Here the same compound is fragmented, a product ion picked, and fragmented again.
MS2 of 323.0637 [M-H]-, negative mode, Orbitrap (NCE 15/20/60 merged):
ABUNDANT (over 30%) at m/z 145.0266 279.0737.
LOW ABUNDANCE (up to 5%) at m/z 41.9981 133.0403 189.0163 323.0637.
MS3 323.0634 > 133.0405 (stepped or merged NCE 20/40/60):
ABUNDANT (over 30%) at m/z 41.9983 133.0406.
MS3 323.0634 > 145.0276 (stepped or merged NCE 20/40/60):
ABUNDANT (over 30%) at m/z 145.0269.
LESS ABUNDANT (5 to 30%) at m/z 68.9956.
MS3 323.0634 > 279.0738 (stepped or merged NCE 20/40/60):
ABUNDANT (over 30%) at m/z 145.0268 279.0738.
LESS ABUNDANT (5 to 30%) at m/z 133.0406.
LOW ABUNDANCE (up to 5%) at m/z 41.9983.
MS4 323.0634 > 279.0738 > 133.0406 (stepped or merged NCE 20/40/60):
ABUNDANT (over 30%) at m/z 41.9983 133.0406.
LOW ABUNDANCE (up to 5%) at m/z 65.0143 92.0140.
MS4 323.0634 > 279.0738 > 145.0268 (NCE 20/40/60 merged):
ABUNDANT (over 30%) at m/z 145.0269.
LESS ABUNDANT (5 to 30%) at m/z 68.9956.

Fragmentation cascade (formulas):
C15H10F3N2O3- -(C8H5F3O2)-> C7H5N2O-
C15H10F3N2O3- -(C8H6N2O3)-> C7H4F3-
C15H10F3N2O3- -(CO2)-> C14H10F3N2O- -(C7H5F3)-> C7H5N2O-
C15H10F3N2O3- -(CO2)-> C14H10F3N2O- -(C7H6N2O)-> C7H4F3-
Give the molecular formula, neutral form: C15H11F3N2O3. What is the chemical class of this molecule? Trifluoromethylbenzenes. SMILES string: C(=O)(O)c1cc(C(F)(F)F)ccc1C(=O)Nc1cccc(C)n1.
